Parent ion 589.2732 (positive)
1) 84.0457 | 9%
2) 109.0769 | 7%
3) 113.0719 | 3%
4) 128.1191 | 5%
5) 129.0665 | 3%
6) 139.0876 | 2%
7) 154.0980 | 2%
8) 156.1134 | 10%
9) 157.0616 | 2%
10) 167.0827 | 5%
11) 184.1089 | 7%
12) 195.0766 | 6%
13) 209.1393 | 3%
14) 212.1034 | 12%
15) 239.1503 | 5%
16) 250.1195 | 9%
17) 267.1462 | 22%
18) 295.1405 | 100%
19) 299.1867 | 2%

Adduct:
[2M+H]+
MolecularFormula:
C13H18N4O4
Give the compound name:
5-{3-[(3-ethyl-1,2,4-oxadiazol-5-yl)methoxy]azetidine-1-carbonyl}pyrrolidin-2-one
Deduced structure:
CCc1noc(COC2CN(C(=O)C3CCC(=O)N3)C2)n1
Instrument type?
Bruker timsTOF Pro 2
Collision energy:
40 eV
Collision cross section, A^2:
231.3
